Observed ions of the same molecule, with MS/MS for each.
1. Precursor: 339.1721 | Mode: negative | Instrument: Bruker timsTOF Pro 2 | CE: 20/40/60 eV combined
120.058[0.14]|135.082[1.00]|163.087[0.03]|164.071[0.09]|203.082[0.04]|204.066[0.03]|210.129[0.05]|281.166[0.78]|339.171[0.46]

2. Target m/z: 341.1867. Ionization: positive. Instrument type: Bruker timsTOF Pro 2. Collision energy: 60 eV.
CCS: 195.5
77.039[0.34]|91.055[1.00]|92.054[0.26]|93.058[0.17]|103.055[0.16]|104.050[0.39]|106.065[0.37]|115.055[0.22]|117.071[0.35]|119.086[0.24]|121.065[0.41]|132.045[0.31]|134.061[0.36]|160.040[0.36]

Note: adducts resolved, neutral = 340.1794 from 339.1721 as [M-H]-, 340.1794 from 341.1867 as [M+H]+.
Question: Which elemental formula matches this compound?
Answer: C20H24N2O3
Question: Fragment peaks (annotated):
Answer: from the [M-H]- precursor, 281.166 C18H21N2O-; 210.129 C15H16N-; 164.071 C9H10NO2-; 135.082 C9H11O-; 120.058 C8H8O-
Question: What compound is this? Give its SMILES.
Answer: CCNC(=O)c1cccc(NC(=O)COc2cc(C)ccc2CC)c1
